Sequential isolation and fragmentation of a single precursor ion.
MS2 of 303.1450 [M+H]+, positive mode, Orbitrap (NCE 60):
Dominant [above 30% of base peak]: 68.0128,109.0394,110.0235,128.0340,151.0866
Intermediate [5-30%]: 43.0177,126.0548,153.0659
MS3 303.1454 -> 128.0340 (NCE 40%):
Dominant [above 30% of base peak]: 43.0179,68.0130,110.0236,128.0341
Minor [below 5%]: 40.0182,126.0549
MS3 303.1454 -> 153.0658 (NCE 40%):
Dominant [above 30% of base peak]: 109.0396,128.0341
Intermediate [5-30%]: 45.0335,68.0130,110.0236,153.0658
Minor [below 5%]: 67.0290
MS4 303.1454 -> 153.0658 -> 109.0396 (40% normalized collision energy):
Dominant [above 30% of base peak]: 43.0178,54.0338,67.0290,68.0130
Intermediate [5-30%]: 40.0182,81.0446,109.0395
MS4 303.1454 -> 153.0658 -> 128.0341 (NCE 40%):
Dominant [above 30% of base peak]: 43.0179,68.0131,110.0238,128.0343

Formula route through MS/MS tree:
C15H19N4O3+ -(C8H10N2O)-> C7H9N2O2+ -(C2H4O)-> C5H5N2O+
{"formula": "C15H18N4O3", "smiles": "C1CN(C(=O)c2ncoc2C)CCN1c1cc(OC)ccn1"}
